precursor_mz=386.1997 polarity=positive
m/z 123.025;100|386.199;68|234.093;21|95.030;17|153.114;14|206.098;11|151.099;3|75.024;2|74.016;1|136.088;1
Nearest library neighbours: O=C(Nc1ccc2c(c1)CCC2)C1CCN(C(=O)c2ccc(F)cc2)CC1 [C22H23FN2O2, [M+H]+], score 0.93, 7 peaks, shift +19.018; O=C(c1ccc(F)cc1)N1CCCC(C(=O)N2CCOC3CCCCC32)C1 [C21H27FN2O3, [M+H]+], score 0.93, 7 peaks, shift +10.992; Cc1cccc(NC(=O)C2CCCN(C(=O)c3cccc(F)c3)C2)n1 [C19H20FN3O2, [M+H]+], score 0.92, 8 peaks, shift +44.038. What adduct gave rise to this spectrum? [M+H]+. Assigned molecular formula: C20H24FN5O2. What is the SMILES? O=C(c1ccc(F)cc1)N1CCCC(C(=O)N2CCC(c3nnc[nH]3)CC2)C1. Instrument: Bruker timsTOF Pro 2. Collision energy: 20/40/60 eV combined. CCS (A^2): 188.9.
